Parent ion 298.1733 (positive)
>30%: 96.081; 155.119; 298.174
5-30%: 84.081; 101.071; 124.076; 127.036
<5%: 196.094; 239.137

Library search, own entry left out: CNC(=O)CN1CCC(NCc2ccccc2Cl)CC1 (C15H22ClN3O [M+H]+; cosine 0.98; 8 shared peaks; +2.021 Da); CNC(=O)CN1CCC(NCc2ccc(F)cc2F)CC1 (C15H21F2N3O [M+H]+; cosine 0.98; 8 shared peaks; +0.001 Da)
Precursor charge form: [M+H]+
Elemental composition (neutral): C15H21F2N3O
Which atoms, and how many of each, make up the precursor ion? C15H22F2N3O+
Fragment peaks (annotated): 239.137 C13H17F2N2+; 196.094 C11H12F2N+; 155.119 C8H15N2O+; 127.036 C7H5F2+; 124.076 C7H10NO+; 101.071 C4H9N2O+; 96.081 C6H10N+; 84.081 C5H10N+
Structurally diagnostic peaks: 84.081 = tetrahydropyridinium (piperidine type)
Candidate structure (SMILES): CNC(=O)CN1CCC(NCc2c(F)cccc2F)CC1
Name: 2-(4-{[(2,6-difluorophenyl)methyl]amino}piperidin-1-yl)-N-methylacetamide
Which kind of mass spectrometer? Bruker timsTOF Pro 2
Energy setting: 20/40/60 eV combined
Collision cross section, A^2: 164.8
